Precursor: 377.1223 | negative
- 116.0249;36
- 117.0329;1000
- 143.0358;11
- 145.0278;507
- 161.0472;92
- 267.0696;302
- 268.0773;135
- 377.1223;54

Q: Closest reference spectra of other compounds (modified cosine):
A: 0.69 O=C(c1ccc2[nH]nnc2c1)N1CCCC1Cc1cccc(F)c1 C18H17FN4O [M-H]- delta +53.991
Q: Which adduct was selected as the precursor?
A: [M-H]-
Q: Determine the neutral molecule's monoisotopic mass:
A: 378.1292
Q: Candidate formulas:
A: C15H30Cl2FO3P (+0.6 ppm), C12H19FN6O7 (-0.9 ppm), C21H16F2N4O (+0.9 ppm), C15H26F4O2S2 (-3.9 ppm), C11H22F3N4O5P (+4.2 ppm); 127 CHNOPSFCl formulas within 10 ppm
Q: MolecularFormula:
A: C21H16F2N4O
Q: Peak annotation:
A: 267.0696 C14H8FN4O-; 161.0472 C7H5N4O-; 145.0278 C7H3N3O-; 116.0249 C6H2N3-
Q: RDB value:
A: 15
Q: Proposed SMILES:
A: O=C(NC(Cc1cccc(F)c1)c1cccc(F)c1)c1cnc2[nH]cnc2c1
Q: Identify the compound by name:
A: N-[1,2-bis(3-fluorophenyl)ethyl]-3H-imidazo[4,5-b]pyridine-6-carboxamide
Q: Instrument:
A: Bruker timsTOF Pro 2
Q: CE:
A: 40 eV
Q: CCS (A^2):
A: 195.0
